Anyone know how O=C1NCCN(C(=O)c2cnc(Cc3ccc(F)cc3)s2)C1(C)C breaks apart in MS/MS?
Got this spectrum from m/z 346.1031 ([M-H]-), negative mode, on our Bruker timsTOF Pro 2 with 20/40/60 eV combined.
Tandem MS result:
strong (>30%): 134.0400 192.0280 [C10H7FNS-] 346.1055 [C17H17FN3O2S-]
medium (5-30%): 134.0445 190.0141 [C10H5FNS-] 192.0332
CCS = 184.0
